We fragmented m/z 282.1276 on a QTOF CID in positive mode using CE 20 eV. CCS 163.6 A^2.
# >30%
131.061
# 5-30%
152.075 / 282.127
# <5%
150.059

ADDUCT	[M+H]+
FORMULA	C13H19N3O2S
FRAGMENTS	152.075 C5H14NO2S+, 150.059 C5H12NO2S+, 131.061 C8H7N2+
SMILES	CCN(CCS(C)(=O)=O)Cc1ccc2cn[nH]c2c1
